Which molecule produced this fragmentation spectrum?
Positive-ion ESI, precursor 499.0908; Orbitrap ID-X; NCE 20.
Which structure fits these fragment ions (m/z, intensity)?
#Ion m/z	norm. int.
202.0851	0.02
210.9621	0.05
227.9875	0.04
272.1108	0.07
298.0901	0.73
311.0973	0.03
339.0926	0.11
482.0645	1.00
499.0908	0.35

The [M+H]+ assignment implies a neutral mass of 499.0908 - 1.0073 = 498.0835 Da.
Elemental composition C25H23ClN2O3S2 (-0.7 ppm, RDBE 15), picked from 284 formulas within 5 ppm.
Given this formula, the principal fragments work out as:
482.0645 C25H21ClNO3S2+, loss of ammonia (H3N)
298.0901 C17H16NO2S+, loss of C8H8ClNOS
272.1108 C16H18NOS+, loss of C9H6ClNO2S
227.9875 C9H7ClNO2S+, loss of C16H17NOS
210.9621 C9H4ClO2S+, loss of C16H20N2OS
Product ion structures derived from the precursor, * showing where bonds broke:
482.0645 *C(=O)C(Sc1ccccc1Cl)C(=O)CC(*)(c1ccc(N2CCOCC2)cc1)c1ccsc1
298.0901 *C(=O)CC(*)(c1ccc(N2CCOCC2)cc1)c1ccsc1
272.1108 *CC(*)(c1ccc(N2CCOCC2)cc1)c1ccsc1
227.9875 *NC(=O)C(Sc1ccccc1Cl)C(*)=O
Structure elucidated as O=C1CC(c2ccc(N3CCOCC3)cc2)(c2ccsc2)NC(=O)C1Sc1ccccc1Cl; its formula is C25H23ClN2O3S2.
